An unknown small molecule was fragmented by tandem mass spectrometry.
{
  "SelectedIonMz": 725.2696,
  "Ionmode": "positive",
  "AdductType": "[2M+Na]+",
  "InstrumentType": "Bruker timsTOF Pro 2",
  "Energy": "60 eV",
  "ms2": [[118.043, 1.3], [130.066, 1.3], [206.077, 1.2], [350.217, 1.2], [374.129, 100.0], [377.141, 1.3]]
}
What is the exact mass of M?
351.1406
Elemental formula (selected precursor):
C28H40F6N6NaO8+
Assigned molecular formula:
C14H20F3N3O4
RDBE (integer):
5
Key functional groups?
amide, lactam, methoxy, trifluoromethyl
Putative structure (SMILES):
COC1CCCCN(CC(=O)N2CC(=O)N(CC(F)(F)F)C2)C1=O
Annotated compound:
3-methoxy-1-{2-oxo-2-[4-oxo-3-(2,2,2-trifluoroethyl)imidazolidin-1-yl]ethyl}azepan-2-one
